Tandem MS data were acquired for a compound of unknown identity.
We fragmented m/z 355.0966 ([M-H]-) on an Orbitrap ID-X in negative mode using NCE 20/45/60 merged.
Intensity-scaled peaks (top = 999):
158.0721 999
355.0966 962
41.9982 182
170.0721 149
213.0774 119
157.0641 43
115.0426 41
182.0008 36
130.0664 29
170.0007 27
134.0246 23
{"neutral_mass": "356.1040", "precursor_ion": "C18H16ClN4O2-", "fragments": "213.0774 C11H9N4O-, 182.0008 C8H5ClNO2-, 170.0721 C10H8N3-, 158.0721 C9H8N3-, 157.0641 C9H7N3-, 115.0426 C8H5N-, 41.9982 CNO-", "diagnostic_ions": "41.9982 = cyanate", "formula": "C18H17ClN4O2", "rdbe": "12", "groups": "amide, methoxy, benzene ring, aryl chloride", "smiles": "COc1cc(Cl)cc(C(=O)NCCc2nc(-c3ccccc3)n[nH]2)c1"}
